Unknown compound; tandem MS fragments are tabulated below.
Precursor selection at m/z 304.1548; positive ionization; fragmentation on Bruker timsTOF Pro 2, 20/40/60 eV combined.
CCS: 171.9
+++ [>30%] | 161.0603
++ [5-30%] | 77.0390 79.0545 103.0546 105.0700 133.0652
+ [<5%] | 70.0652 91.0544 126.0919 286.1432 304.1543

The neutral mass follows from [M+H]+ as 304.1548 - 1.0073 = 303.1475 Da.
Formula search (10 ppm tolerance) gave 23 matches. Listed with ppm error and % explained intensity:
C8H23FN5O4P +1.2 ppm, 68%
C17H21NO4 +1.5 ppm, 100%
C11H22N5O3P +4.9 ppm, 45%
C8H20F3N7S +7.3 ppm, 57%
Scoring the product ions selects C17H21NO4 (mass error +1.5 ppm, RDBE 8).
Taking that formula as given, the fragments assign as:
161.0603 C10H9O2+, loss of C7H13NO2
133.0652 C9H9O+, loss of C8H13NO3
105.0700 C8H9+, loss of C9H13NO4
103.0546 C8H7+, loss of C9H15NO4
77.0390 C6H5+, loss of C11H17NO4; phenyl
Substructures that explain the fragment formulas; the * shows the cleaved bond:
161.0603 *C(=O)c1ccc2c(c1)CCOC2
133.0652 *c1ccc2c(c1)CCOC2
Spectrum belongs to 3-[N-cyclopropyl-1-(3,4-dihydro-1H-2-benzopyran-6-yl)formamido]-2-methylpropanoic acid (C17H21NO4); structure given as CC(CN(C(=O)c1ccc2c(c1)CCOC2)C1CC1)C(=O)O.
